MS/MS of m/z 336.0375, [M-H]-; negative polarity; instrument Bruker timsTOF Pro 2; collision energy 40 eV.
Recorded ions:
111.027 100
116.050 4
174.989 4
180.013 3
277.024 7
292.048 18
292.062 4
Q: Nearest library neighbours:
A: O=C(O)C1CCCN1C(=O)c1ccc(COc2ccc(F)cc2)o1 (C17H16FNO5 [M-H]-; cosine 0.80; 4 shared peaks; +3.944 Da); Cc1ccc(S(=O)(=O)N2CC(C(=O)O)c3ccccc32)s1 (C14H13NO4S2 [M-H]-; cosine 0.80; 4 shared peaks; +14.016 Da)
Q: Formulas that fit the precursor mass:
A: C15H15NO4S2 (+1.6 ppm), C12H13F2NO6S (+4.8 ppm), C8H18ClFN3O4PS (+5.8 ppm), C18H9ClFN3O (+8.8 ppm), C15H8ClN7O (-9.2 ppm); 101 CHNOPSFCl formulas within 10 ppm
Q: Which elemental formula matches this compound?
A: C15H15NO4S2
Q: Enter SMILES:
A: c1cc(CC)sc1S(=O)(=O)N1CC(C(=O)O)c2ccccc21
